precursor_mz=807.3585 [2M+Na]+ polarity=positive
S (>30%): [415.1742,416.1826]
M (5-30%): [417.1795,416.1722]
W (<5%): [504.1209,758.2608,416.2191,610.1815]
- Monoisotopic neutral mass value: 392.1848
- Top-ranked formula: C22H24N4O3
- Precursor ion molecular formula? C44H48N8NaO6+
- Assign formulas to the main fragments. 415.1742 C22H24N4NaO3+
- What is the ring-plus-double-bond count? 13
- Which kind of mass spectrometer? Bruker timsTOF Pro 2
- CE: 20 eV
- CCS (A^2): 223.2
